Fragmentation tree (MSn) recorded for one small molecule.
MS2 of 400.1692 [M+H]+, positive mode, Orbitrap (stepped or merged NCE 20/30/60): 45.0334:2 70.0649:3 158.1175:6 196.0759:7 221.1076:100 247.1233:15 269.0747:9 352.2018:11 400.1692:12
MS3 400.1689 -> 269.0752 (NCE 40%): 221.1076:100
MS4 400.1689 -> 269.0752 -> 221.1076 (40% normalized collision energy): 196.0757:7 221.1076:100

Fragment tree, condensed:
C21H26N3O3S+ -(C6H13NO2)-> C15H13N2OS+ -(OS)-> C15H13N2+
Question: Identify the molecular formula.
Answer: C21H25N3O3S
Question: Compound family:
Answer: Benzothiazepines
Question: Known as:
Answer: Quetiapine Sulfoxide
Question: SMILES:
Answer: [O-][S+]1c2ccccc2N=C(N2CCN(CCOCCO)CC2)c2ccccc21
